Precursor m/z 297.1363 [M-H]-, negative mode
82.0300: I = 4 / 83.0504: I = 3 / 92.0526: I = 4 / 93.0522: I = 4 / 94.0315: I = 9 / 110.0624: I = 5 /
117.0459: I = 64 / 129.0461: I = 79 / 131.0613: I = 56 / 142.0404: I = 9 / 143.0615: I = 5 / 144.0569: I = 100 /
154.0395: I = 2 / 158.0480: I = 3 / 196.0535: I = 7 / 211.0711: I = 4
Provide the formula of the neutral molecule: C16H18N4O2
Major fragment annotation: 144.0569 C8H6N3-, 143.0615 C9H7N2-, 131.0613 C8H7N2-, 129.0461 C8H5N2-, 117.0459 C7H5N2-, 110.0624 C6H8NO-, 94.0315 C5H4NO-, 92.0526 C6H6N-
What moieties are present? amide, pyridine
What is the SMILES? Cc1noc(C)c1CCNC(=O)Cc1c[nH]c2ncccc12
Instrument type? Bruker timsTOF Pro 2
Collision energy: 60 eV
CCS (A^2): 172.0
